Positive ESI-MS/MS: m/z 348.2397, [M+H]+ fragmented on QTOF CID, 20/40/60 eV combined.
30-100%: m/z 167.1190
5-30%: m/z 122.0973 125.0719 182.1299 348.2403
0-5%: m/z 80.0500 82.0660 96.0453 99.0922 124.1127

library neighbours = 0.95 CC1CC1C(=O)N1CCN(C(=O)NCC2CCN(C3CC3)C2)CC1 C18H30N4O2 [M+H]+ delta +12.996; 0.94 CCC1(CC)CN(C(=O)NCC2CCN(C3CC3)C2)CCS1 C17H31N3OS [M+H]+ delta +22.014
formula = C18H29N5O2
precursor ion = C18H30N5O2+
fragments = 182.1299 C9H16N3O+; 167.1190 C9H15N2O+; 125.0719 C6H9N2O+; 122.0973 C8H12N+; 82.0660 C5H8N+
smiles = Cc1cc(CN2CCN(C(=O)NCC3CCN(C4CC4)C3)CC2)on1
name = N-[(1-cyclopropylpyrrolidin-3-yl)methyl]-4-[(3-methyl-1,2-oxazol-5-yl)methyl]piperazine-1-carboxamide
